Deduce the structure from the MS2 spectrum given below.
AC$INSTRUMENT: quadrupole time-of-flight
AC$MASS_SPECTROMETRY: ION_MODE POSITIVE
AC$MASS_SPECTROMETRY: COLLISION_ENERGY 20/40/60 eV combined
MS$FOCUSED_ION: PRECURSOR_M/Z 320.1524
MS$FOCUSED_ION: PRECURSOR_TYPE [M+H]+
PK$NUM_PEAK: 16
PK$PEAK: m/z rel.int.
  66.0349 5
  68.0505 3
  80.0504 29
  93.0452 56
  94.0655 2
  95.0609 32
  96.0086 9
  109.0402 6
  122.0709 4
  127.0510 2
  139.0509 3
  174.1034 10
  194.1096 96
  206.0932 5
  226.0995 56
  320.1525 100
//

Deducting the [M+H]+ adduct from the precursor gives 320.1524 - 1.0073 = 319.1451 Da.
Entry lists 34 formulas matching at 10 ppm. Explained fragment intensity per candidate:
C16H22N3O2P +0.5 ppm, 100%
C12H19F2N5O3 -1.5 ppm, 100%
C15H18FN5O2 +2.1 ppm, 100%
C13H23FN3O3P -3.1 ppm, 100%
Equal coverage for C15H18FN5O2 and C16H22N3O2P in the MS/MS; the formula we report is C15H18FN5O2 (+2.1 ppm, RDBE 9).
Candidate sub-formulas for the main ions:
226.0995 C10H13FN3O2+, loss of C5H6N2
206.0932 C10H12N3O2+, loss of C5H7FN2
194.1096 C10H13FN3+, loss of C5H6N2O2
139.0509 C6H7N2O2+, loss of C9H12FN3
122.0709 C6H8N3+, loss of C9H11FN2O2
109.0402 C5H5N2O+, loss of C10H14FN3O
96.0086 C4H2NO2+, loss of C11H17FN4
95.0609 C5H7N2+, loss of C10H12FN3O2
93.0452 C5H5N2+, loss of C10H14FN3O2
Assign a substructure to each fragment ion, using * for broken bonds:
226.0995 *N1CC(F)CC1CN(C)C(=O)c1ccon1
206.0932 *C1CC(CN(C)C(=O)c2ccon2)N(*)C1
194.1096 *CC1CC(F)CN1Cc1cncnc1
139.0509 *CN(C)C(=O)c1ccon1
Compound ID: N-{[(2S,4S)-4-fluoro-1-[(pyrimidin-5-yl)methyl]pyrrolidin-2-yl]methyl}-N-methyl-1,2-oxazole-3-carboxamide; molecular formula C15H18FN5O2; SMILES c1ncncc1CN1CC(F)CC1CN(C)C(=O)c1ccon1
